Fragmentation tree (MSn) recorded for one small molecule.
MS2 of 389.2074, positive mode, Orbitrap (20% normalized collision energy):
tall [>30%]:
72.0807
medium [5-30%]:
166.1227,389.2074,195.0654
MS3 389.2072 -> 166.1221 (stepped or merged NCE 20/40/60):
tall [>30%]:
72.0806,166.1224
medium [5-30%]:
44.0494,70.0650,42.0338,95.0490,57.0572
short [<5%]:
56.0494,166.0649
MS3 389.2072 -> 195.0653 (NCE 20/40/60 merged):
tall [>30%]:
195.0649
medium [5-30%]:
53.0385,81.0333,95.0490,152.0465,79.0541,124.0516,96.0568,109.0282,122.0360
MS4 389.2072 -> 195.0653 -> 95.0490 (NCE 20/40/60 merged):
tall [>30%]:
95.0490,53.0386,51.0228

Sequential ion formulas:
C21H29N2O5+ -(C11H13NO4)-> C10H16NO+
C21H29N2O5+ -(C11H18N2O)-> C10H11O4+ -(C4H4O3)-> C6H7O+
{"adduct": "[M+H]+", "formula": "C21H28N2O5", "class": "Benzoic acids and derivatives", "smiles": "COc1cc(C(=O)NCc2ccc(OCCN(C)C)cc2)cc(OC)c1OC", "name": "trimethobenzamide"}
